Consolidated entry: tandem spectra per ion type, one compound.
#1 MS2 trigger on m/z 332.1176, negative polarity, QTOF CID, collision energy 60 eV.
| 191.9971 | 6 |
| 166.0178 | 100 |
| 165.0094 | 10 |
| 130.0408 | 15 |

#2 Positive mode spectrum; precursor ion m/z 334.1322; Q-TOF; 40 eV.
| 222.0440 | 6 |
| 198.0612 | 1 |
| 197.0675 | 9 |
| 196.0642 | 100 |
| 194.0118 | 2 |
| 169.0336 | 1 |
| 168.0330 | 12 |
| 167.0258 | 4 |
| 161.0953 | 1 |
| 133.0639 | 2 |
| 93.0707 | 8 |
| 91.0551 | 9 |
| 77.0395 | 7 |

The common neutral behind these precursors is 333.1249 from 332.1176 as [M-H]-; 333.1249 from 334.1322 as [M+H]+.
FORMULA	C17H20ClN3O2
FRAGMENTS	from the [M-H]- precursor, 191.9971 C8H3ClN3O-; 166.0178 C7H5ClN3-; 130.0408 C7H4N3-
SMILES	C1COCCC12CC2C(=O)Nc1nc2cc(Cl)ccc2n1CC
